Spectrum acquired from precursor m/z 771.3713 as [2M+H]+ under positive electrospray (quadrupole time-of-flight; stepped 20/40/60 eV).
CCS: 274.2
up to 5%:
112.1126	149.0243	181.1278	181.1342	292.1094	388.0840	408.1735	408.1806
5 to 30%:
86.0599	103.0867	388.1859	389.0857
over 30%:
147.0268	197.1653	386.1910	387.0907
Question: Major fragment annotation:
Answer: 197.1653 C11H21N2O+, 181.1342 C10H17N2O+, 147.0268 C9H7S+, 112.1126 C7H14N+, 86.0599 C4H8NO+
Question: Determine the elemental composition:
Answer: C21H27N3O2S
Question: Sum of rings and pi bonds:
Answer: 10
Question: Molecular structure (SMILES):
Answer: CC(=O)N1CCN(C(=O)NCc2csc3ccccc23)CC12CCCCC2
